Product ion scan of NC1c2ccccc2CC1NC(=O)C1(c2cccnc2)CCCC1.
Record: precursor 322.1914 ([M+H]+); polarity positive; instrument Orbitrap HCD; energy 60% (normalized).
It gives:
DOMINANT (above 30% of base peak): 92.0491 [C6H6N+], 146.0961 [C10H12N+]
INTERMEDIATE (5-30%): 117.0570 [C8H7N+], 118.0648 [C8H8N+], 131.0727 [C9H9N+]
MINOR (below 5%): 65.0383 [C5H5+], 132.0805 [C9H10N+], 144.0805 [C10H10N+]
